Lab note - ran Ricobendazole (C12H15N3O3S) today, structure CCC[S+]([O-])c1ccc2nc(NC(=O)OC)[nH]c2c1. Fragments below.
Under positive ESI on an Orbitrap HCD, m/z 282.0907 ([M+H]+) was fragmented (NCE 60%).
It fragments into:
mz[159.043]=100; mz[208.017]=70; mz[191.015]=48; mz[207.010]=25; mz[160.050]=13; mz[191.033]=12; mz[190.007]=10; mz[122.006]=3; mz[131.047]=2; mz[191.069]=2; mz[163.020]=2
